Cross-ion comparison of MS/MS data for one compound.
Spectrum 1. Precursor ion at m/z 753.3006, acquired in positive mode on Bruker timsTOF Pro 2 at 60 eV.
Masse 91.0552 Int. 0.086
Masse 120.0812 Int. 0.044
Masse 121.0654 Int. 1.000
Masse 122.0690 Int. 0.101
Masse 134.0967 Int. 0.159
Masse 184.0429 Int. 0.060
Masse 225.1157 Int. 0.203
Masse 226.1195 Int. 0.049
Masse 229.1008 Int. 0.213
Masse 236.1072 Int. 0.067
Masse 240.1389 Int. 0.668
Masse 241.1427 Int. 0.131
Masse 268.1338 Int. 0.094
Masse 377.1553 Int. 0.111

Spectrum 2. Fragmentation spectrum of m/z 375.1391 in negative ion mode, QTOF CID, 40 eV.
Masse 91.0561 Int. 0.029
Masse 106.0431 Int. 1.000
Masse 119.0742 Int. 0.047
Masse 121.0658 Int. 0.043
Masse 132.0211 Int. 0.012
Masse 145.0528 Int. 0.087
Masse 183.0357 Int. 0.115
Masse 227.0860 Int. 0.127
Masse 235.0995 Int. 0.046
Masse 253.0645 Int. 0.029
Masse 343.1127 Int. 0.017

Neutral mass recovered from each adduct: 376.1467 from 753.3006 as [2M+H]+, 376.1464 from 375.1391 as [M-H]-.
Provide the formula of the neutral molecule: C19H24N2O4S. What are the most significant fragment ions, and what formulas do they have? from the [M-H]- precursor, 227.0860 C10H15N2O2S-; 183.0357 C8H9NO2S-; 121.0658 C8H9O-; 119.0742 C8H9N-; 106.0431 C7H6O-. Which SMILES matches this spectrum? COc1ccccc1CC(=O)Nc1cc(S(=O)(=O)N(C)C)cc(C)c1C.
